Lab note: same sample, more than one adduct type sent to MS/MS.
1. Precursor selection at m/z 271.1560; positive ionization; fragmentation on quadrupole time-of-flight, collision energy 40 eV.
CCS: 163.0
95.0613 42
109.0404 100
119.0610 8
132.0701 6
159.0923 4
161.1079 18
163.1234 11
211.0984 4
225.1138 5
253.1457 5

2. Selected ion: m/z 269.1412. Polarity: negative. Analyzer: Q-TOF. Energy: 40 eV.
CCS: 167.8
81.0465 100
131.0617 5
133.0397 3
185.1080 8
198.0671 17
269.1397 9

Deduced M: 270.1487 from 271.1560 as [M+H]+; 270.1485 from 269.1412 as [M-H]-.
Q: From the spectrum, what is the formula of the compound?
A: C15H18N4O
Q: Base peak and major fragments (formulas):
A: from the [M+H]+ precursor, 163.1234 C10H15N2+, 161.1079 C10H13N2+, 132.0701 C8H8N2+, 119.0610 C7H7N2+, 109.0404 C5H5N2O+
Q: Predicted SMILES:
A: c1(NC(=O)c2cc(C)n[nH]2)ccccc1N1CCCC1
Q: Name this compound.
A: 3-methyl-N-[2-(pyrrolidin-1-yl)phenyl]-1H-pyrazole-5-carboxamide
